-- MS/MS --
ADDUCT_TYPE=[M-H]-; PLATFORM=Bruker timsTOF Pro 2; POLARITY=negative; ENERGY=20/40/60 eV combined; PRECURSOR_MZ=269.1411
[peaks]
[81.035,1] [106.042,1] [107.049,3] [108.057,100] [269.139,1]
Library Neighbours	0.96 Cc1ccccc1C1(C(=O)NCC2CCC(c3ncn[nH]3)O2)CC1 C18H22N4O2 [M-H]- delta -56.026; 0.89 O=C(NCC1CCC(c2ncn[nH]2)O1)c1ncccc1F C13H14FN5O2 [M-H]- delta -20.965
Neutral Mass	270.1481
Candidate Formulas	C15H18N4O (+1.2 ppm), C12H19FN4O2 (-3.1 ppm), C13H23N2O2P (-5.0 ppm); 17 CHNOPSFCl formulas within 10 ppm
Formula	C15H18N4O
Fragments	108.057 C5H6N3-
Groups	amide, benzene ring
Smiles	Cc1ccc(C(=O)NCCn2cnnc2C2CC2)cc1
Name	N-[2-(3-cyclopropyl-4H-1,2,4-triazol-4-yl)ethyl]-4-methylbenzamide
